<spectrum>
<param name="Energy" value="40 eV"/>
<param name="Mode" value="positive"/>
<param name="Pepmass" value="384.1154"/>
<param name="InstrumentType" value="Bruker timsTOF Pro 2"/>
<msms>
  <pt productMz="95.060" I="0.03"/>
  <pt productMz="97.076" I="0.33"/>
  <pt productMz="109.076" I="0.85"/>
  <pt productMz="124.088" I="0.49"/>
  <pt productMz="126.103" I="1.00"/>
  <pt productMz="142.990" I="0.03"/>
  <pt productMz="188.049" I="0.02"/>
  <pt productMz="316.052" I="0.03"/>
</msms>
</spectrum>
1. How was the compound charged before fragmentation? [M+H]+
2. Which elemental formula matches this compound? C17H22ClN3O3S
3. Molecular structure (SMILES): Cc1cc(CNS(=O)(=O)c2cc(Cl)ccc2OCC2CCC2)n(C)n1
